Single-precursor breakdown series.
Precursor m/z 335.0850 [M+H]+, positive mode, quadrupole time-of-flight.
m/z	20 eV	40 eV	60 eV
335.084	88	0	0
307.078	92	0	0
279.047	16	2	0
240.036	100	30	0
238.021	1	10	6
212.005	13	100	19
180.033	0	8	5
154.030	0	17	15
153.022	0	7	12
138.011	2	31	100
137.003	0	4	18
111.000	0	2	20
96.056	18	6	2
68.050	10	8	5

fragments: 240.036 C10H11ClN3S+, 212.005 C8H7ClN3S+, 111.000 C6H4Cl+, 96.056 C4H6N3+
formula: C14H15ClN6S
smiles: S(CCc1c[nH]nn1)c1nnc(-c2cccc(Cl)c2)n1CC
